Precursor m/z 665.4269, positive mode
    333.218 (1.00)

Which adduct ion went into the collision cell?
[2M+H]+
How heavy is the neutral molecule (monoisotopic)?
332.2100
What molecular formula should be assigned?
C19H28N2O3
Top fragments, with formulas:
333.218 C19H29N2O3+
Which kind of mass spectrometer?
Bruker timsTOF Pro 2
Collision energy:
20 eV
Collision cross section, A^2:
271.5
